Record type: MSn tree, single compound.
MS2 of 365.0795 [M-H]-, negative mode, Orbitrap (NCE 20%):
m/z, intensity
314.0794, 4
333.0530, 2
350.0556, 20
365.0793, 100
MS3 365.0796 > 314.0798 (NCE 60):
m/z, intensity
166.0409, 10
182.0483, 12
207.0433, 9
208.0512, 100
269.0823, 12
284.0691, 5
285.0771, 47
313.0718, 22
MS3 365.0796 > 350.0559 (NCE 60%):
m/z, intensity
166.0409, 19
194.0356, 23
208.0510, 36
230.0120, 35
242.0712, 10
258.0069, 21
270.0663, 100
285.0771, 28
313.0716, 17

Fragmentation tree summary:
C19H14ClN4O2- -(CH4Cl)-> C18H10N4O2-
C19H14ClN4O2- -(CH3)-> C18H11ClN4O2-
FORMULA	C19H15ClN4O2
SMILES	COc1c(Cl)cc2c([nH]c3cnccc32)c1NC(=O)c1cccnc1C
